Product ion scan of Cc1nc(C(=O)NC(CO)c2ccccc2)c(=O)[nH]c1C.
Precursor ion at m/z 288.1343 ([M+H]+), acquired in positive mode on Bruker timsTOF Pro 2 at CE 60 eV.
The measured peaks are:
103.0549 100 = C8H7+, 77.0392 93 = C6H5+, 123.0557 83 = C6H7N2O+, 95.0612 20 = C5H7N2+, 91.0549 16 = C7H7+, 82.0287 8, 79.0541 8 = C6H7+, 68.0500 8, 102.0468 5 = C8H6+, 78.0352 3, 96.0447 3, 91.0297 3 = C5H3N2+
